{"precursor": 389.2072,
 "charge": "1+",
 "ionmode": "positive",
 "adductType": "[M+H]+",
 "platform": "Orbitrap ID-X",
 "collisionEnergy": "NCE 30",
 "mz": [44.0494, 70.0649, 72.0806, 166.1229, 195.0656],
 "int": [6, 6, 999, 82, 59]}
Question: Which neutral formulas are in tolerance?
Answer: C21H28N2O5 (+0.3 ppm), C21H34ClFOS (-1.0 ppm), C15H29N6O4P (+2.9 ppm), C22H24N6O (-3.2 ppm); 40 CHNOPSFCl formulas within 5 ppm
Question: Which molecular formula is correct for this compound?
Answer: C21H28N2O5
Question: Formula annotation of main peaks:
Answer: 195.0656 C10H11O4+, 166.1229 C10H16NO+, 72.0806 C4H10N+
Question: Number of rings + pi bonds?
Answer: 9
Question: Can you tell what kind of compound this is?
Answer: Benzoic acids and derivatives
Question: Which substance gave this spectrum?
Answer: trimethobenzamide
Question: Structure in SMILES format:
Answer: COc1cc(C(=O)NCc2ccc(OCCN(C)C)cc2)cc(OC)c1OC
